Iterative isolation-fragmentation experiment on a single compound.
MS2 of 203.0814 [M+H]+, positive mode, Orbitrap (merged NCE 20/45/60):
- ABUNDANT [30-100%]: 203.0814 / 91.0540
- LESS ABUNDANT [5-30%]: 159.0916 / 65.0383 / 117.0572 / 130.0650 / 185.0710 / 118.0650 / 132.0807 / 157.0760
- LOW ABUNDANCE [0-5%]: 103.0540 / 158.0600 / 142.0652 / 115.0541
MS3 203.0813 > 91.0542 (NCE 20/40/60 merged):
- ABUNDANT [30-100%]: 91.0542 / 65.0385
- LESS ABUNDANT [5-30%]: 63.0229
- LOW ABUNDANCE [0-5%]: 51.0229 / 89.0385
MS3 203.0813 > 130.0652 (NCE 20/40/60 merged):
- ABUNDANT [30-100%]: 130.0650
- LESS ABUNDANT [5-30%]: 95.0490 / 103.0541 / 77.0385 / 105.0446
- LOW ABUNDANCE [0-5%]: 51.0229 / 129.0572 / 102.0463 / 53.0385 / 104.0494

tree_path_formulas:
C11H11N2O2+ -(C4H4N2O2)-> C7H7+
FORMULA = C11H10N2O2
SMILES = Cc1ccccc1-n1cc(C(=O)O)cn1
